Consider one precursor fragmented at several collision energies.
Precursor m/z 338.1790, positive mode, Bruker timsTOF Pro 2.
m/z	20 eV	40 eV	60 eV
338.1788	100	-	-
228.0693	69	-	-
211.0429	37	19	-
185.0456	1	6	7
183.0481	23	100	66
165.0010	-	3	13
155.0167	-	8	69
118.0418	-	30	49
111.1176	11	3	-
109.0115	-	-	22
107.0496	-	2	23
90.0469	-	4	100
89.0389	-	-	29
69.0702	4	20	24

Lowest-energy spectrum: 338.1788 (C18H28NO3S+) on top. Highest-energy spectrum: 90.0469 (C7H6+) on top.
ADDUCT: [M+H]+
FRAGMENTS: 228.0693 C10H14NO3S+; 211.0429 C10H11O3S+; 183.0481 C9H11O2S+; 165.0010 C8H5O2S+; 155.0167 C7H7O2S+; 118.0418 C8H6O+; 111.1176 C8H15+; 109.0115 C6H5S+
FORMULA: C18H27NO3S
SMILES: C1(NC(=O)Cc2cccc(S(=O)(=O)CC)c2)CC(C)CC(C)C1
